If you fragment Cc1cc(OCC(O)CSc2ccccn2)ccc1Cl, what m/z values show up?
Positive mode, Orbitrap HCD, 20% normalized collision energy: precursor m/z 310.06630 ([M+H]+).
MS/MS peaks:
30-100%: 150.03708 [C8H8NS+], 181.04138 [C10H10ClO+], 292.05579 [C15H15ClNOS+], 310.06635 [C15H17ClNO2S+] | 5-30%: 112.02144 [C5H6NS+], 136.02158 [C7H6NS+], 146.07253, 168.04778 [C8H10NOS+] | 0-5%: 145.06483 [C10H9O+], 151.04494 [C8H9NS+], 153.04646 [C9H10Cl+]
